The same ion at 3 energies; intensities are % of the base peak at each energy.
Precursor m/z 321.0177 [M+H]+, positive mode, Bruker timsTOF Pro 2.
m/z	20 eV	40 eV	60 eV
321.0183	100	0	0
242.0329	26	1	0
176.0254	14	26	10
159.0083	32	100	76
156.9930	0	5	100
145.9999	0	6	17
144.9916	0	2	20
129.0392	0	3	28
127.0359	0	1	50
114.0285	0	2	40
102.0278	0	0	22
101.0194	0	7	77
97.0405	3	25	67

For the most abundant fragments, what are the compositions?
242.0329 C10H8F2N2OS+; 176.0254 C5H8N2O3S+; 144.9916 C6H3F2S+; 114.0285 C6H4F2+
Provide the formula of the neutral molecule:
C11H10F2N2O3S2
Which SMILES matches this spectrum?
CS(=O)(=O)Cc1noc(CSc2ccc(F)c(F)c2)n1
